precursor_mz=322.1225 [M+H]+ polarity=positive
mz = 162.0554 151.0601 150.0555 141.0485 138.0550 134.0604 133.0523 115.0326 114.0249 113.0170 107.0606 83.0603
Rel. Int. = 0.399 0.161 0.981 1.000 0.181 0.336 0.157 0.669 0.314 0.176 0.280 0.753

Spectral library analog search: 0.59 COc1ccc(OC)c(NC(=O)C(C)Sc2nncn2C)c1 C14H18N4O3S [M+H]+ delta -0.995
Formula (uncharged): C15H19N3O3S
Annotate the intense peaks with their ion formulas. 150.0555 C8H8NO2+, 141.0485 C6H9N2S+, 83.0603 C4H7N2+
Precursor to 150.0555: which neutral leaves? C7H12N2OS
Structure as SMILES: c1cnc(SC(C)C(=O)Nc2cc(OC)ccc2OC)n1C
Which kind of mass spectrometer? Bruker timsTOF Pro 2
Collision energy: 60 eV
Collision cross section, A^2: 178.5
